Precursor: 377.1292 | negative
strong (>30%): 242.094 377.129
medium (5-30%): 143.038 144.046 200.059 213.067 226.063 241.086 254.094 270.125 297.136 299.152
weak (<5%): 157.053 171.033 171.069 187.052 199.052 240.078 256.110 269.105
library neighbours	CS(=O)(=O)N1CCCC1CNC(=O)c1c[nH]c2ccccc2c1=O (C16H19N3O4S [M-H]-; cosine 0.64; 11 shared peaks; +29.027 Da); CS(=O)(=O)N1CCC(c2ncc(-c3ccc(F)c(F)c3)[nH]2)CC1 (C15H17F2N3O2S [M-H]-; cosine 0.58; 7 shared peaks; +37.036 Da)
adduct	[M-H]-
candidate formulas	C17H22N4O4S (+0.8 ppm), C12H17F3N8O3 (-2.9 ppm), C20H18N4O4 (+9.7 ppm); 121 CHNOPSFCl formulas within 10 ppm
formula	C17H22N4O4S
smiles	CS(=O)(=O)N1CCN(CCNC(=O)c2c[nH]c3ccccc3c2=O)CC1
instrument	Bruker timsTOF Pro 2
collision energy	40 eV
ccs	181.7
